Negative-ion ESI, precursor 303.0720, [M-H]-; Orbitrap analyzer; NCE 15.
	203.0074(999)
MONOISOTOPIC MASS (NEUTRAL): 304.0783
Give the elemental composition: C11H11F3N4O3
Which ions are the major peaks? 203.0074 C7H2F3N2O2-
Enter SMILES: O=C1CN(C(=O)Nc2cc(C(F)(F)F)c[nH]c2=O)CCN1
